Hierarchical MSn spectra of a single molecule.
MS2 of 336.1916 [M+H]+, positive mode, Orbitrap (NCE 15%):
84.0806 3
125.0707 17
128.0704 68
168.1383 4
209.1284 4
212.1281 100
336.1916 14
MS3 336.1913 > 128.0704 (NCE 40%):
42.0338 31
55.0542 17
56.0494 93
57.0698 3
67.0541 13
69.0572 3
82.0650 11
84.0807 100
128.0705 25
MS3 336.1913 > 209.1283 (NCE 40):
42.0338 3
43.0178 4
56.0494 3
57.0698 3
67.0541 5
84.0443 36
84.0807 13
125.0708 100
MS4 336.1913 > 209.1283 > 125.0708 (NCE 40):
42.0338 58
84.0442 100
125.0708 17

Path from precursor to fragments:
C17H26N3O4+ -(C11H16N2O2)-> C6H10NO2+
1. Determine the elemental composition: C17H25N3O4
2. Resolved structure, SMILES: Cc1cc(OC2CCCN(C(=O)OC3CCOCC3)C2)nc(C)n1
